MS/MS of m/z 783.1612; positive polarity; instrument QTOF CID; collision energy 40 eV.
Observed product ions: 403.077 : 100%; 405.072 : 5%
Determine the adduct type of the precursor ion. [2M+Na]+
Neutral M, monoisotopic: 380.0864
From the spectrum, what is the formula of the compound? C17H20N2O4S2
